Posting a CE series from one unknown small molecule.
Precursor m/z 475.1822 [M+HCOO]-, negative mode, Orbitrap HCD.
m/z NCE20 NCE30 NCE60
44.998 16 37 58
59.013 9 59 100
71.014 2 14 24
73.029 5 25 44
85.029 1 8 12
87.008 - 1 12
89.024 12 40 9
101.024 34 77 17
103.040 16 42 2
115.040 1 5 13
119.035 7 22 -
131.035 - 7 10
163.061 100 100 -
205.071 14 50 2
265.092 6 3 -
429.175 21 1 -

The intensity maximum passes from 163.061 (C6H11O5-) at low energy to 59.013 (C2H3O2-) at high energy.
Question: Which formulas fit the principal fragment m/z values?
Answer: 429.175 C20H29O10-, 205.071 C8H13O6-, 163.061 C6H11O5-, 131.035 C5H7O4-, 119.035 C4H7O4-, 115.040 C5H7O3-, 103.040 C4H7O3-, 101.024 C4H5O3-
Question: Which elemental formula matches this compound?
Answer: C20H30O10
Question: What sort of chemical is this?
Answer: Organooxygen compounds / Carbohydrates and carbohydrate conjugates
Question: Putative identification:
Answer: 2-Phenylethyl D-rutinoside
Question: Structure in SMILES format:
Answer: O(CC1OC(OCCc2ccccc2)C(O)C(O)C1O)C1OC(C)C(O)C(O)C1O
Question: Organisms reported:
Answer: Atractylodes lancea, Atractylodes japonica
